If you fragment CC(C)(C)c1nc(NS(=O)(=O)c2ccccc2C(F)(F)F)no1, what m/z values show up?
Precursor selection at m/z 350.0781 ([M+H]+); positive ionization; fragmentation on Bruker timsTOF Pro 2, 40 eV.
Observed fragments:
m/z  norm. int.  ion
310.066  100  C13H13FN3O3S+
145.026  36  C7H4F3+
170.992  29  C7H4FO2S+
246.104  11
226.993  11
254.004  10  C9H5FN3O3S+
163.031  9
147.036  8
141.090  8
243.101  8
154.997  6
192.994  5  C7H4F3OS+
